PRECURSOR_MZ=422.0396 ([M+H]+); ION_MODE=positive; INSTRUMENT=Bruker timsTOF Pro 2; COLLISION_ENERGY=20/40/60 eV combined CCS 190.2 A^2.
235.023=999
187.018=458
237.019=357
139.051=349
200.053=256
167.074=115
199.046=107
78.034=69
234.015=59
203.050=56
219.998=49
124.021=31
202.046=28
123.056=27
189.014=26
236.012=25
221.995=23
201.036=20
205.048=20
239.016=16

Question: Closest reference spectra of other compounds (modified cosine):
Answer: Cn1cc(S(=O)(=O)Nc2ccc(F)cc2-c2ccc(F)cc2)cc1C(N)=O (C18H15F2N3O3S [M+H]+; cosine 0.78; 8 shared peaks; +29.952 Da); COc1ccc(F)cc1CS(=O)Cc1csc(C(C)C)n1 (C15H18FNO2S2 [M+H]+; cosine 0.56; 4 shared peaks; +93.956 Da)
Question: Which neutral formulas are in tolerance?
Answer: C18H16ClN3O3S2 (+0.4 ppm), C11H12F5N5O3S2 (+5.1 ppm), C26H6F3NO2 (-6.5 ppm); 277 CHNOPSFCl formulas within 10 ppm
Question: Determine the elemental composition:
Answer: C18H16ClN3O3S2
Question: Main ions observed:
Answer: 200.053 C12H10NS+, 124.021 C6H6NS+, 78.034 C5H4N+
Question: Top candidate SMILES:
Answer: Cn1cc(S(=O)(=O)Nc2ccccc2Sc2ccc(Cl)cc2)cc1C(N)=O
